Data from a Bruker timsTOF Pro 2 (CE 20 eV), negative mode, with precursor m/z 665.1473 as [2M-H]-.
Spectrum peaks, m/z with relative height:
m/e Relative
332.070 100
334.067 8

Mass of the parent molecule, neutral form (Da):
333.0768
Molecular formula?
C17H16ClNO4
Formula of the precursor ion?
C34H31Cl2N2O8-
Interpreted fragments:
332.070 C17H15ClNO4-
Equivalents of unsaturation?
10
